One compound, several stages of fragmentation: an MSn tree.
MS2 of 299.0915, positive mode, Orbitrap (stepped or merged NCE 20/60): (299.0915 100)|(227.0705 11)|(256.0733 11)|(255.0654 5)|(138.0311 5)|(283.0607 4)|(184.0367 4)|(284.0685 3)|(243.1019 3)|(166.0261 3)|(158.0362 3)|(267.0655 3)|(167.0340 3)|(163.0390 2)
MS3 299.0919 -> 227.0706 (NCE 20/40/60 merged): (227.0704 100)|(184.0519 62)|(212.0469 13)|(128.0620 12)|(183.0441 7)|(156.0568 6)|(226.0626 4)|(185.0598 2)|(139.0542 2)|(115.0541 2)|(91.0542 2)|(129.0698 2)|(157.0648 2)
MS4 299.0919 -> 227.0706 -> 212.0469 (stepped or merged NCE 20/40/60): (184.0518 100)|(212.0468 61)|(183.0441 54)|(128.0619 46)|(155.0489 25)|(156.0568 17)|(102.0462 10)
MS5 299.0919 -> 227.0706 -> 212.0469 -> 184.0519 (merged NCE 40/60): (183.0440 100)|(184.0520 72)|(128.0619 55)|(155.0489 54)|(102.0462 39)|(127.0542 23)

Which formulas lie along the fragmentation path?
C17H15O5+ -(C3H4O2)-> C14H11O3+ -(CH3)-> C13H8O3+ -(CO)-> C12H8O2+
Adduct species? [M+H]+. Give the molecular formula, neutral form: C17H14O5. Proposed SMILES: c1(OC)ccc(-c2coc3cc(OC)cc(O)c3c2=O)cc1.
